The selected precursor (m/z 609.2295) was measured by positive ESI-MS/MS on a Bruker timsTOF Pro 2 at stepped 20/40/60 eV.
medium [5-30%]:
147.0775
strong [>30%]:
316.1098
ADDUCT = [2M+Na]+
FORMULA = C14H19N3O2S
SMILES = CCn1c(C)nnc1CS(=O)(=O)c1ccc(C)c(C)c1
